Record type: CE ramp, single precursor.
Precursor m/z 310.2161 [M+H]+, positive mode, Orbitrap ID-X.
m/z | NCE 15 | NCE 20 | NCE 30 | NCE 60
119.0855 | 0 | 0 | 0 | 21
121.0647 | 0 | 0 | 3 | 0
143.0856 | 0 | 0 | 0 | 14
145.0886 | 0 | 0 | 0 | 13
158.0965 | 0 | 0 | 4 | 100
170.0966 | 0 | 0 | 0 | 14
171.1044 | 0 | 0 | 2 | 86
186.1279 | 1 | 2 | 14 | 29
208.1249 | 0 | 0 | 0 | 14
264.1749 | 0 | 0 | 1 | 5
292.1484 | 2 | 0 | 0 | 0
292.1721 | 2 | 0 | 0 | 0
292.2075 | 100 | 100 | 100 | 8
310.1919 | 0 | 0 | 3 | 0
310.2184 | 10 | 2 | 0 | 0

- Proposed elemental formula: C21H27NO
- Give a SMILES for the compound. c1c(C)cc(C)cc1C(O)(c1cc(C)cc(C)c1)C1CCCN1
